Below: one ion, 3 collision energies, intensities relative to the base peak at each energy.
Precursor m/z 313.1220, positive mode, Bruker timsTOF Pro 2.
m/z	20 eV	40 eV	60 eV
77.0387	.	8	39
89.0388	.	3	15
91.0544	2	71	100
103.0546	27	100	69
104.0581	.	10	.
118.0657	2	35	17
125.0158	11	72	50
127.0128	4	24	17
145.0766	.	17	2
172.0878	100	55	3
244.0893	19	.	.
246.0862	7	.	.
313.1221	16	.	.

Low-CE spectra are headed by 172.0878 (C10H10N3+); high-CE spectra are headed by 91.0544 (C7H7+).
{"adduct": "[M+H]+", "fragments": "244.0893 C15H15ClN+; 172.0878 C10H10N3+; 125.0158 C7H6Cl+; 118.0657 C8H8N+; 103.0546 C8H7+; 91.0544 C7H7+; 89.0388 C7H5+; 77.0387 C6H5+", "formula": "C17H17ClN4", "smiles": "Clc1cccc(CNC(Cn2cncn2)c2ccccc2)c1"}
